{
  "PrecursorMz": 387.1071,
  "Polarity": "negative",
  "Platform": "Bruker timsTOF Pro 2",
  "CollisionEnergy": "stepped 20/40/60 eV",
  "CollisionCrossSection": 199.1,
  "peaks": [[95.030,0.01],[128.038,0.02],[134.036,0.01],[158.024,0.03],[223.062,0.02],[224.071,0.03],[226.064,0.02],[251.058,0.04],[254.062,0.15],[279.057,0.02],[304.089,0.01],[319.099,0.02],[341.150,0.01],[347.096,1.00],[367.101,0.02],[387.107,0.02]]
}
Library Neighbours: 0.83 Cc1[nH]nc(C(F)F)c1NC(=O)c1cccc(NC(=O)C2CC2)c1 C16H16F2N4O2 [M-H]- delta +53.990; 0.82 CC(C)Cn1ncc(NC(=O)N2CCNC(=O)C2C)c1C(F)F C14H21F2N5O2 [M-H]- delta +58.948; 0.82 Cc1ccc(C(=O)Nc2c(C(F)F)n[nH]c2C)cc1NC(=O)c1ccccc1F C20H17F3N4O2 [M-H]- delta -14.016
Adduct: [M-H]-
Neutral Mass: 388.1147
Candidate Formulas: C13H17FN6O7 (+0.3 ppm), C19H15F3N4O2 (-0.9 ppm), C11H16F4N6O5 (+6.6 ppm), C18H25FO4S2 (-8.9 ppm); 158 CHNOPSFCl formulas within 10 ppm
Formula: C19H15F3N4O2
Fragments: 347.096 C19H12FN4O2-, 251.058 C13H7N4O2-
Rdbe: 13
Smiles: Cc1[nH]nc(C(F)F)c1NC(=O)c1cccc(NC(=O)c2ccc(F)cc2)c1
